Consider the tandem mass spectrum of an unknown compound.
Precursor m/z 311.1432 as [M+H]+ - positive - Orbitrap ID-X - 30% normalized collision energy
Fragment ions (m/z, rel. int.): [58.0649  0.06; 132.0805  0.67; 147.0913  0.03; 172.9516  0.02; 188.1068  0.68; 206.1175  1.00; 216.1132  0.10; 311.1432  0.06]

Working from [M+H]+: M = 311.1432 - 1.0073 = 310.1359 Da.
Candidates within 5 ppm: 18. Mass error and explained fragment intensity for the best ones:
C15H20ClFN4 -0.4 ppm, 60%
C13H16F2N6O +1.8 ppm, 60%
C10H17F3N6O2 -1.9 ppm, 72%
C15H22N2O3S +2.6 ppm, 95%
C11H21F2N4O2P -3.5 ppm, 72%
Most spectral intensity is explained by C15H22N2O3S; it sits at +2.6 ppm with RDBE 6.
Main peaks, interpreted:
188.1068 C12H14NO+, loss of C3H9NO2S
132.0805 C9H10N+, loss of C6H13NO3S
58.0649 C3H8N+, loss of C12H15NO3S
Cleavage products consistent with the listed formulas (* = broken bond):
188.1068 *c1cc2c(cc1C)CCN2C(=O)CC
132.0805 *c1cc2c(cc1C)CCN2*
58.0649 *NCCC
Pretty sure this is 5-METHYL-1-PROPANOYL-N-PROPYL-2,3-DIHYDRO-1H-INDOLE-6-SULFONAMIDE, C15H22N2O3S, SMILES CCCNS(=O)(=O)c1cc2c(cc1C)CCN2C(=O)CC.
